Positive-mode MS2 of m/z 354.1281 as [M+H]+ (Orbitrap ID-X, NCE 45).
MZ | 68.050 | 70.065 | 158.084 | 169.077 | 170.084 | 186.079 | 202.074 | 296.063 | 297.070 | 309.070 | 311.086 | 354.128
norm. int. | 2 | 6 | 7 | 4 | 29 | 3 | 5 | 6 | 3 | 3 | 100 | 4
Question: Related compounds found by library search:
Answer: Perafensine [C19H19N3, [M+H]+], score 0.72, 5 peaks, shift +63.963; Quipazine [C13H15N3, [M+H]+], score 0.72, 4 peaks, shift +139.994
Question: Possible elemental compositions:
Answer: C14H22F2NO5P (+1.3 ppm), C13H24ClF4NOS (+1.4 ppm), C17H13F2N7 (+2.2 ppm), C19H19N3O2S (+2.9 ppm), C16H23ClF3NS (+4.6 ppm); 41 CHNOPSFCl formulas within 5 ppm
Question: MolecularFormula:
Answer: C19H19N3O2S
Question: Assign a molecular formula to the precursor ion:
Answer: C19H20N3O2S+
Question: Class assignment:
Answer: Diazinanes / Piperazines
Question: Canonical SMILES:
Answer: c1(S(=O)(=O)c2ccccc2)cnc2c(N3CCNCC3)cccc2c1
Question: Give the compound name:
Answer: Intepirdine
